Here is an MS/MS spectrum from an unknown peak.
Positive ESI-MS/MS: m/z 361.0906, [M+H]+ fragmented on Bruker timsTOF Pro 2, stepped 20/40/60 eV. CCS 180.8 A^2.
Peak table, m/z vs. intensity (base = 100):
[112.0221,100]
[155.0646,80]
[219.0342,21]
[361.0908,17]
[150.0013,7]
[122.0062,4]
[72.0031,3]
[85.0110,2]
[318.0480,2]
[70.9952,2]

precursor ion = C15H17N6OS2+
fragments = 219.0342 C9H7N4OS+; 155.0646 C7H11N2S+; 122.0062 C6H4NS+; 112.0221 C5H6NS+
formula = C15H16N6OS2
groups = tertiary amine; thiophene; thiazole; pyrimidine
smiles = Cc1csc(CN(C)Cc2nnc3n(C)c(=O)c4sccc4n23)n1
